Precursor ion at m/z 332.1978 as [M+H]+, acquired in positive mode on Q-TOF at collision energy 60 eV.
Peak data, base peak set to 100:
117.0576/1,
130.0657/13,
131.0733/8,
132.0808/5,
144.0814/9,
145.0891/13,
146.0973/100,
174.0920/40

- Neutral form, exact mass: 331.1896
- State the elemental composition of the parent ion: C18H26N3O3+
- Main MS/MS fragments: 174.0920 C11H12NO+, 146.0973 C10H12N+, 145.0891 C10H11N+, 144.0814 C10H10N+, 132.0808 C9H10N+, 131.0733 C9H9N+, 130.0657 C9H8N+
- The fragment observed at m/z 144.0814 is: C10H10N+
- what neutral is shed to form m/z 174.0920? C7H14N2O2
- Candidate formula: C18H25N3O3
- How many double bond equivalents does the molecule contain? 8
- Any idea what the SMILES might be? CC(=O)NCC1CN(Cc2ccc3c(c2)CCC(=O)N3C)CCO1
